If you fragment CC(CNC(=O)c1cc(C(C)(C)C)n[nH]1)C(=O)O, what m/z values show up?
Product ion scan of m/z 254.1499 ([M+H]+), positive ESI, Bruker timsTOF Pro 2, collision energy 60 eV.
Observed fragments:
m/z, RA, annotation
151.087, 100, C8H11N2O+
108.068, 43, C6H8N2+
136.064, 38, C7H8N2O+
95.024, 20, C4H3N2O+
80.050, 11, 
107.061, 8, C6H7N2+
81.058, 5, 
CCS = 162.2
